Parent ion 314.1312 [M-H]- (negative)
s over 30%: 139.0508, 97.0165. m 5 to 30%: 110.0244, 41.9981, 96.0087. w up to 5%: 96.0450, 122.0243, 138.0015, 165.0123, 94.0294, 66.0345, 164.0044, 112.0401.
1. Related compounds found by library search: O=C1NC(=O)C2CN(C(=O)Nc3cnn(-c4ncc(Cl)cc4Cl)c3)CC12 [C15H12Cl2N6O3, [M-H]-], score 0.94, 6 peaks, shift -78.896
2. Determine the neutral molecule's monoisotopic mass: 315.1394
3. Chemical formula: C14H19F2N3O3
4. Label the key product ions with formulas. 139.0508 C6H7N2O2-, 122.0243 C6H4NO2-, 110.0244 C5H4NO2-, 97.0165 C4H3NO2-, 96.0450 C5H6NO-, 96.0087 C4H2NO2-, 41.9981 CNO-
5. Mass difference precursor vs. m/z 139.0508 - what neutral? C8H11F2NO
6. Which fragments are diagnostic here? 41.9981 = cyanate
7. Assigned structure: O=C1NC(=O)C2CN(C(=O)NCC3CCCCC3(F)F)CC12
8. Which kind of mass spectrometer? Orbitrap ID-X
9. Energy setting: NCE 60
